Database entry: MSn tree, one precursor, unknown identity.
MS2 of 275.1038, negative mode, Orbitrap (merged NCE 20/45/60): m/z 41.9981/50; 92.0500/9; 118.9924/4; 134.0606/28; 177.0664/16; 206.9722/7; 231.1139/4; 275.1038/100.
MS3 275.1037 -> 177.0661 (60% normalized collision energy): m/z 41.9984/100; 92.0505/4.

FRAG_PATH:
C14H15N2O4- -(C5H6O2)-> C9H9N2O2-
1. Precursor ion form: [M-H]-
2. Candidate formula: C14H16N2O4
3. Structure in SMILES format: c1cc(NC(C)=O)ccc1C(=O)NCC1(C(=O)O)CC1
